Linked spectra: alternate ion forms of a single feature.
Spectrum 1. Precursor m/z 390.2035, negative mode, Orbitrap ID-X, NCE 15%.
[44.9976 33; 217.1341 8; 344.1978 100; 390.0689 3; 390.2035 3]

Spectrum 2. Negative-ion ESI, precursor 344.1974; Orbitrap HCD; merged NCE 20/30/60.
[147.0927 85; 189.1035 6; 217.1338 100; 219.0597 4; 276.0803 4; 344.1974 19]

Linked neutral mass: 345.2053 from 390.2035 as [M+HCOO]-; 345.2047 from 344.1974 as [M-H]-
FORMULA: C19H27N3O3
FRAGMENTS: from the [M+HCOO]- precursor, 344.1978 C19H26N3O3-, 217.1341 C13H17N2O-
SMILES: C(NC(=O)Nc1ccc2c(c1)N(C(=O)C(C)C)CCC2)C1CCCO1
